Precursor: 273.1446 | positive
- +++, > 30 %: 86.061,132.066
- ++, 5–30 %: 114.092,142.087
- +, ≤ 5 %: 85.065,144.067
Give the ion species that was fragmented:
[M+H]+
Provide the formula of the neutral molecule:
C12H20N2O5
What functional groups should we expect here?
carboxylic acid; amide; morpholine
Annotated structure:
CC(C)(C)C(=O)NCC(=O)N1CCOC(C(=O)O)C1
Library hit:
4-[2-(2,2-dimethylpropanamido)acetyl]morpholine-2-carboxylic acid
Which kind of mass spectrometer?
Bruker timsTOF Pro 2
Energy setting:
40 eV
CCS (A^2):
159.1
